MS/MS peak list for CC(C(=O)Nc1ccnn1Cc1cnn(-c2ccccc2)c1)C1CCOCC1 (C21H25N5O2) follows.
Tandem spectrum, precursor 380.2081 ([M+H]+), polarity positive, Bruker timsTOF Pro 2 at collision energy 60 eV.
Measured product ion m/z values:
77.0392 28 C6H5+
103.0549 17
104.0502 20
117.0580 26
128.0500 59 C9H6N+
130.0656 53
156.0683 16 C10H8N2+
157.0765 100 C10H9N2+
